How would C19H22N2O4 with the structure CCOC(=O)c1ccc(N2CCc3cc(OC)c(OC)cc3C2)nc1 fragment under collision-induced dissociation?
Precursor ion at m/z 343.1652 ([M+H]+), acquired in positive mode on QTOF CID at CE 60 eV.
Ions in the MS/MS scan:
- 30-100%: 151.051 [C7H7N2O2+]
- 5-30%: 91.055 [C7H7+]; 103.055 [C8H7+]; 122.025 [C6H4NO2+]; 131.050 [C9H7O+]; 133.040 [C7H5N2O+]; 146.073 [C10H10O+]; 147.045 [C9H7O2+]
